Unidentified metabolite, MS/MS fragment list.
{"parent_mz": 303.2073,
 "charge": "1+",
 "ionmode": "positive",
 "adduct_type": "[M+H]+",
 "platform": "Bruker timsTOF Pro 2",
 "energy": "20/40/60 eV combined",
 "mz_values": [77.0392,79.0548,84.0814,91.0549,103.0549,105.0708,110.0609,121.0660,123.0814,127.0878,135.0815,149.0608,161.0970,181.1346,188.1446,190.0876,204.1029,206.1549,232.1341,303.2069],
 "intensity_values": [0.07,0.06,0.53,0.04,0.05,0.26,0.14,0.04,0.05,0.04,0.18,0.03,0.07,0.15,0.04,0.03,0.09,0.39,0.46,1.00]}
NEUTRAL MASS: 302.1994
PRECURSOR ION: C18H27N2O2+
FRAGMENTS: 232.1341 C14H18NO2+; 206.1549 C13H20NO+; 204.1029 C12H14NO2+; 181.1346 C10H17N2O+; 135.0815 C9H11O+; 110.0609 C6H8NO+; 105.0708 C8H9+; 84.0814 C5H10N+
DIAGNOSTIC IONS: 84.0814 = tetrahydropyridinium (piperidine type); 77.0392 = phenyl
FORMULA: C18H26N2O2
SMILES: Cc1ccc(C)c(OC2CCN(C(=O)NCC3CC3)CC2)c1
NAME: N-(cyclopropylmethyl)-4-(2,5-dimethylphenoxy)piperidine-1-carboxamide
